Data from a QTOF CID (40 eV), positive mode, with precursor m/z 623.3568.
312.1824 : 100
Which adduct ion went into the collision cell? [2M+H]+. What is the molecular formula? C17H21N5O. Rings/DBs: 10.
